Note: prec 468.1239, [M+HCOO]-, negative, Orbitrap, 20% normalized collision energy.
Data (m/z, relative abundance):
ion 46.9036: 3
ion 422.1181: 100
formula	C22H21N3O4S
smiles	c12ncccc1Oc1ccc(S(=O)(=O)NCc3ccc(C)c(C)c3)cc1C(=O)N2C
